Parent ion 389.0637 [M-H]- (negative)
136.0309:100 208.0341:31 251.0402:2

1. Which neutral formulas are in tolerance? C13H16ClF5N4S (+1.4 ppm), C18H16ClFN4OS (-2.0 ppm), C13H13F3N6O3S (-3.1 ppm), C12H21Cl2FN4O3S (+3.7 ppm); 107 CHNOPSFCl formulas within 5 ppm
2. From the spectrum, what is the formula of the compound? C18H16ClFN4OS
3. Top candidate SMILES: c1cc(F)cnc1Nc1nc(C)c(C(=O)NCCc2ccc(Cl)cc2)s1
4. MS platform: Orbitrap ID-X
5. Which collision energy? NCE 60%
